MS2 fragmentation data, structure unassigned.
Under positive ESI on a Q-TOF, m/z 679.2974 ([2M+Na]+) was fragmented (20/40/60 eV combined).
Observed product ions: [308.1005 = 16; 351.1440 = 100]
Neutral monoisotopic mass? 328.1535
Formula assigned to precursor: C34H40N8NaO6+
Product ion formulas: 308.1005 C15H15N3NaO3+
Anyone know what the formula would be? C17H20N4O3
Contained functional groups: amide, lactam, methoxy, benzene ring, pyrazole
Write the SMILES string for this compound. COCCn1ccc(NC(=O)C2CN(C)C(=O)c3ccccc32)n1
